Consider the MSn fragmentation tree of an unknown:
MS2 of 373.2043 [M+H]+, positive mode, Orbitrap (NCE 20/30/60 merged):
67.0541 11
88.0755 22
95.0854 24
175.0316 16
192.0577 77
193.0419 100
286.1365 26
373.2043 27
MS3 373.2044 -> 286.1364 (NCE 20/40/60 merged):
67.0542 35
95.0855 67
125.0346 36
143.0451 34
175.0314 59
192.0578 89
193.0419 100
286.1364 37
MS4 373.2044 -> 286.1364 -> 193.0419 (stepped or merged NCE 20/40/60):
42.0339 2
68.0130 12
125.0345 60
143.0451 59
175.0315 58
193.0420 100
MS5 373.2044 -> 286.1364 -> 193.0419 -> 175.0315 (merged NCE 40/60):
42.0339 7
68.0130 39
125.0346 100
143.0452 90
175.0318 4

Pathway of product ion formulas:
C17H27F2N4O3+ -(C4H9NO)-> C13H18F2N3O2+
Formula: C17H26F2N4O3
Smiles: c1c(C(=O)NCC2(N3CCOCC3)CCCCC2)nn(C)c1OC(F)F
